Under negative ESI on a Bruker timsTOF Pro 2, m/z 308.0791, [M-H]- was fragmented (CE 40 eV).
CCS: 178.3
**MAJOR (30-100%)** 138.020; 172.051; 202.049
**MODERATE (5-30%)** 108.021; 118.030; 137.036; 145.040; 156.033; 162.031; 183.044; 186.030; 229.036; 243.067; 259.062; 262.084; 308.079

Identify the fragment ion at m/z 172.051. C9H6N3O-. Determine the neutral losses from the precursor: NO2 (a nitro radical) to 262.084. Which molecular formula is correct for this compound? C15H11N5O3. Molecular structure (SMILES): O=C(Nc1ccnn1-c1ccc([N+](=O)[O-])cc1)c1cccnc1.
